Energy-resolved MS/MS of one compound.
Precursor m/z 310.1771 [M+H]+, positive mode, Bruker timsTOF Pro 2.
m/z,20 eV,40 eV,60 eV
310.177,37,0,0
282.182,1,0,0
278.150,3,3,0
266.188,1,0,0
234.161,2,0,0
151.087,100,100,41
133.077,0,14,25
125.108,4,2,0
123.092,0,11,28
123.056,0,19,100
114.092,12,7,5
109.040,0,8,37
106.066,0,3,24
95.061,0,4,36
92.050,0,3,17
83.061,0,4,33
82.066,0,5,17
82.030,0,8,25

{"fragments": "151.087 C8H11N2O+, 133.077 C8H9N2+, 123.092 C7H11N2+, 114.092 C6H12NO+, 109.040 C5H5N2O+, 106.066 C7H8N+, 92.050 C6H6N+, 83.061 C4H7N2+", "formula": "C15H23N3O4", "smiles": "O=C(c1cn(C)nc1C(C)C)N1CCCC1(COC)C(=O)O"}
